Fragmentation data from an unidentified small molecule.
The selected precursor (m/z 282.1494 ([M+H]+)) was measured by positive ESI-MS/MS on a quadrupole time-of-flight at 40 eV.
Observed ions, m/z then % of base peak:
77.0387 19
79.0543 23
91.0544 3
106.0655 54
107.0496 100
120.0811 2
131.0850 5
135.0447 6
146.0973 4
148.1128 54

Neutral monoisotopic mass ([M+H]+): 282.1494 - 1.0073 = 281.1421 Da
formula_candidates=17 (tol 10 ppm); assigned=C18H19NO2; error=+1.9 ppm; rdbe=10
Proposed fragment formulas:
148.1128 C10H14N+, loss of C8H6O2
135.0447 C8H7O2+, loss of C10H13N
131.0850 C10H11+, loss of C8H9NO2
107.0496 C7H7O+, loss of C11H13NO
106.0655 C7H8N+, loss of C11H12O2
79.0543 C6H7+, loss of C12H13NO2
77.0387 C6H5+, loss of C12H15NO2; phenyl
Which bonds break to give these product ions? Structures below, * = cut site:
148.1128 *Nc1cccc2c1CCCC2
135.0447 *C(=O)Cc1ccccc1O
131.0850 *c1cccc2c1CCCC2
107.0496 *Cc1ccccc1O
Answer: C18H19NO2, O=C(Cc1ccccc1O)Nc1cccc2c1CCCC2
